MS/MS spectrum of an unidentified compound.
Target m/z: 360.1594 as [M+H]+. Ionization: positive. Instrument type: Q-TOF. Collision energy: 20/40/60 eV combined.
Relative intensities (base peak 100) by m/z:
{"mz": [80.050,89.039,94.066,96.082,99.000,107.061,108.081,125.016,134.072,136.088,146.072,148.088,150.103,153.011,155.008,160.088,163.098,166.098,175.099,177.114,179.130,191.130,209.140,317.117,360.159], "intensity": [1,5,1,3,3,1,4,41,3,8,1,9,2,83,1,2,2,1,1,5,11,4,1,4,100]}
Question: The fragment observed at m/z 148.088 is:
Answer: C8H10N3+
Question: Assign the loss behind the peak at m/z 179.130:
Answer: C9H8ClNO
Question: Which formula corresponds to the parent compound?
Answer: C18H22ClN5O
Question: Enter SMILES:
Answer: Cc1nnc(C2CN(C)CC23CN(C(=O)c2ccc(Cl)cc2C)C3)[nH]1
